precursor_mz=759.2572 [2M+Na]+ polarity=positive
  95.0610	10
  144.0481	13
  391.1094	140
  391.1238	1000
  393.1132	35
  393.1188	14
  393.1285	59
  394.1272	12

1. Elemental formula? C16H24N4O2S2
2. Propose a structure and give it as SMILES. CN1CCN(S(=O)(=O)c2ccc(C(C)(C)C)s2)CC1c1ncc[nH]1
3. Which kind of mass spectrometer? Bruker timsTOF Pro 2
4. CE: 20/40/60 eV combined
5. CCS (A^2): 277.3
